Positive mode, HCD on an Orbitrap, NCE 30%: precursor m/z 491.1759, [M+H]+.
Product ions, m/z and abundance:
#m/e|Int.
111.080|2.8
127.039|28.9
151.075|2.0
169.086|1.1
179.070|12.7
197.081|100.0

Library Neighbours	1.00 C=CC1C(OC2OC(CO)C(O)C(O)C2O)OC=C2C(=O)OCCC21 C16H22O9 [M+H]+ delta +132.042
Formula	C21H30O13
Class	Organic oxygen compounds > Organooxygen compounds > Carbohydrates and carbohydrate conjugates
Name	6'-O-beta-D-Apiofuranosylsweroside
Smiles	C=CC1C(OC2OC(COC3OCC(O)(CO)C3O)C(O)C(O)C2O)OC=C2C(=O)OCCC21
